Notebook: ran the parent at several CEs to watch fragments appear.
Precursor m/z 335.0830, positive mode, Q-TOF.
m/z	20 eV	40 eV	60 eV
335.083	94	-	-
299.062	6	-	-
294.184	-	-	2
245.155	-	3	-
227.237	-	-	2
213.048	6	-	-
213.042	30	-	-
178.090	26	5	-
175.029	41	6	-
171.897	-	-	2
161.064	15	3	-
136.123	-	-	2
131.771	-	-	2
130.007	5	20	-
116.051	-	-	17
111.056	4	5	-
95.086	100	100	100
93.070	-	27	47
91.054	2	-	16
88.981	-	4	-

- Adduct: [M+H]+
- Major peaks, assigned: 213.042 C9H10ClN2O2+, 178.090 C7H16NO2S+, 161.064 C7H13O2S+, 95.086 C7H11+, 93.070 C7H9+
- Anyone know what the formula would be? C13H19ClN2O4S
- Compound: 2-(5-chloro-3-methyl-1,2-oxazol-4-yl)-N-(2,2-dimethyl-1,1-dioxo-1lambda6-thian-4-yl)acetamide
- Translate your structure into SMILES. Cc1noc(Cl)c1CC(=O)NC1CCS(=O)(=O)C(C)(C)C1
